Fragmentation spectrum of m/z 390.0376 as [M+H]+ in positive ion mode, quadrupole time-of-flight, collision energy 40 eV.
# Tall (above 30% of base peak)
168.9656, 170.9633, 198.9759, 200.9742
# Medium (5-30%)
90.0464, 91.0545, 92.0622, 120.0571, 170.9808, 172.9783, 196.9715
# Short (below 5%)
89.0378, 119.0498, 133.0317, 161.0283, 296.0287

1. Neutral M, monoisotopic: 389.0296
2. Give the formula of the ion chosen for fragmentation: C15H21BrNO4S+
3. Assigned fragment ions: 198.9759 C8H8BrO+; 168.9656 C7H6Br+; 120.0571 C8H8O+; 92.0622 C7H8+; 91.0545 C7H7+
4. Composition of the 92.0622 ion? C7H8+
5. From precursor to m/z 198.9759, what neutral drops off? C7H13NO3S
6. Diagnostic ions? 91.0545 = benzyl/tropylium
7. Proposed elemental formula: C15H20BrNO4S
8. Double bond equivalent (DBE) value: 6
9. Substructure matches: amide, sulfone, methoxy, benzene ring, aryl bromide
10. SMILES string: COc1ccc(Br)cc1CN(C)C(=O)CC1CCS(=O)(=O)C1
11. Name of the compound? N-[(5-bromo-2-methoxyphenyl)methyl]-2-(1,1-dioxo-1lambda6-thiolan-3-yl)-N-methylacetamide
